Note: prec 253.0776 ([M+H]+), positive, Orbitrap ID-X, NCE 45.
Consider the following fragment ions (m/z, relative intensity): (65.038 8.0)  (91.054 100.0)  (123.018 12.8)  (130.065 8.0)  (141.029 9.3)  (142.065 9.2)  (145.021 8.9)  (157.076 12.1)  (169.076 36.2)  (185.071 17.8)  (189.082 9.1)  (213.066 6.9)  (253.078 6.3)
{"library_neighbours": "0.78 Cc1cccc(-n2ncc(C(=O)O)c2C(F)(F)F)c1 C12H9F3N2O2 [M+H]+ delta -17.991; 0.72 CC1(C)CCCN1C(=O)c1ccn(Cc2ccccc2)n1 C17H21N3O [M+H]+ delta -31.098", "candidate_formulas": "C9H14ClF5 (-0.4 ppm), C15H9FN2O (+1.7 ppm), C8H17N2O3PS (+2.3 ppm), C12H10F2N2O2 (-2.8 ppm), C7H16N4O2S2 (-4.5 ppm); 10 CHNOPSFCl formulas within 5 ppm", "formula": "C12H10F2N2O2", "smiles": "Cc1ccccc1-n1ncc(C(=O)O)c1C(F)F"}
